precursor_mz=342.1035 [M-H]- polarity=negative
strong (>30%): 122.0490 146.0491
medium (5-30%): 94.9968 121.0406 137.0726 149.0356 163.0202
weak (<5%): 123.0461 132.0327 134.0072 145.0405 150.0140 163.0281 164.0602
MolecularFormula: C16H17N5O2S. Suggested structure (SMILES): COc1ccc(NC(C)=O)c(NCc2nc(-c3cccs3)n[nH]2)c1. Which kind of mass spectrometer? Bruker timsTOF Pro 2. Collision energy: 60 eV. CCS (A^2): 185.3.
